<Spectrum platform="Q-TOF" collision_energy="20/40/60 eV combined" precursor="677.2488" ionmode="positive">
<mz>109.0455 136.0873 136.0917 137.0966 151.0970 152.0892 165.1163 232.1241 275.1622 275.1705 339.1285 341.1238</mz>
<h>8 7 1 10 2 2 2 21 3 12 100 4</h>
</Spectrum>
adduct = [2M+H]+
neutral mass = 338.1213
formula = C15H19FN4O2S
smiles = CN(Cc1nnc(C2CC2)n1C)S(=O)(=O)Cc1ccccc1F
